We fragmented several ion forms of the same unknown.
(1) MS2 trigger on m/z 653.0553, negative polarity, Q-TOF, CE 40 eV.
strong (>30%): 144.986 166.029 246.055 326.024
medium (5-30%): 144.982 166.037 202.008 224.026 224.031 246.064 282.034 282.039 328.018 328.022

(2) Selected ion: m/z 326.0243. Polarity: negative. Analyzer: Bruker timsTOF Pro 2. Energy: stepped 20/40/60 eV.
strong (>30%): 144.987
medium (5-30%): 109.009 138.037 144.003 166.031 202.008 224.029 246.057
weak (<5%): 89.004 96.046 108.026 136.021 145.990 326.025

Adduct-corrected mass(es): 327.0313 from 653.0553 as [2M-H]-, 327.0316 from 326.0243 as [M-H]-.
Predicted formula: C14H11ClFNO5. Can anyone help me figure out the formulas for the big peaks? from the [M-H]- precursor, 246.057 C13H9FNO3-, 202.008 C8H6ClFNO2-, 166.031 C8H5FNO2-, 144.987 C6H3ClFO-, 138.037 C7H5FNO-. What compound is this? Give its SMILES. O=C(O)c1ccc(CNC(=O)COc2ccc(F)cc2Cl)o1. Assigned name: 5-{[2-(2-chloro-4-fluorophenoxy)acetamido]methyl}furan-2-carboxylic acid.
